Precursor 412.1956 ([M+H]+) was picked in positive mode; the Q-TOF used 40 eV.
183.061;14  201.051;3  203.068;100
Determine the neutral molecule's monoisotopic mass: 411.1871. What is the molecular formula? C22H23F2N5O. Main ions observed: 203.068 C13H9F2+, 201.051 C13H7F2+, 183.061 C13H8F+. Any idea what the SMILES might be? O=C(CCn1cncn1)N1CCN(C(c2ccc(F)cc2)c2ccc(F)cc2)CC1.
